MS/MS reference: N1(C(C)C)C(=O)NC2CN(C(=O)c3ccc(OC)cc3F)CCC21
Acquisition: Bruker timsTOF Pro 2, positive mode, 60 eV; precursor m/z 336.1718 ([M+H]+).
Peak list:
+++ (>30%): 95.0295,110.0166,153.0351
++ (5-30%): 77.0390,82.0218,97.0452
+ (<5%): 75.0234,125.0400,138.0116
